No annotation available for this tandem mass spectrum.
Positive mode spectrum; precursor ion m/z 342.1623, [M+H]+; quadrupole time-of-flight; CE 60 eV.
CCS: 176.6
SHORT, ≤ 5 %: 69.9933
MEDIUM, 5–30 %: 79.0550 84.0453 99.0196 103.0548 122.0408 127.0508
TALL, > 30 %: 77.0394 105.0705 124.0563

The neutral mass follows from [M+H]+ as 342.1623 - 1.0073 = 341.1550 Da.
Of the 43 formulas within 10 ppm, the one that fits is C19H20FN3O2 (+3.1 ppm, RDBE 11).
Fragment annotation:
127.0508 C5H7N2O2+, loss of C14H14FN
124.0563 C7H7FN+, loss of C12H14N2O2
122.0408 C7H5FN+, loss of C12H16N2O2
99.0196 C3H3N2O2+, loss of C16H18FN
84.0453 C4H6NO+, loss of C15H15FN2O
Substructures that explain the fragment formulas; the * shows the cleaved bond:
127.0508 *C(=O)NC1CCN(*)C1=O
124.0563 *CN(*)c1ccccc1F
122.0408 *CN(*)c1ccccc1F
84.0453 *C1CCN(*)C1=O
Assigned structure O=C(NC1CCN(c2ccccc2F)C1=O)NC(C)c1ccccc1; molecular formula C19H20FN3O2.
